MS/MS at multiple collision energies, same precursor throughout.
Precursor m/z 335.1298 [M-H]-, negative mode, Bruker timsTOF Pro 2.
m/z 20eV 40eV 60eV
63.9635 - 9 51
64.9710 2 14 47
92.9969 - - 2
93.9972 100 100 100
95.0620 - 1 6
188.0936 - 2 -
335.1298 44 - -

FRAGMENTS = 93.9972 CH4NO2S-, 64.9710 HO2S-, 63.9635 O2S-
FORMULA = C14H20N6O2S
SMILES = CNS(=O)(=O)C1CCN(c2ccc(-n3nc(C)cc3C)nn2)C1
NAME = 1-[6-(3,5-dimethyl-1H-pyrazol-1-yl)pyridazin-3-yl]-N-methylpyrrolidine-3-sulfonamide
